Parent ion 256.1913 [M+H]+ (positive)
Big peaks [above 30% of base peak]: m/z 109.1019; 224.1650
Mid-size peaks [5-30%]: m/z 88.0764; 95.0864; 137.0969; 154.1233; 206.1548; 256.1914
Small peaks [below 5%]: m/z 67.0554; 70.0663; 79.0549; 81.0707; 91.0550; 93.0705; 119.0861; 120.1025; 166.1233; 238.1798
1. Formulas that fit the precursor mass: C14H25NO3 (+2.3 ppm), C12H22FN5 (-7.4 ppm), C7H22FN7O2 (+8.3 ppm)
2. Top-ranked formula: C14H25NO3
3. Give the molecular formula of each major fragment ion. 224.1650 C13H22NO2+; 109.1019 C8H13+; 95.0864 C7H11+
4. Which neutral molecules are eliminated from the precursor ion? CH4O (methanol) to 224.1650
5. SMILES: COC(C)(CO)CNC(=O)CC1CC2CCC1C2
6. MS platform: Bruker timsTOF Pro 2
7. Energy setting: stepped 20/40/60 eV
8. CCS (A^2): 162.8
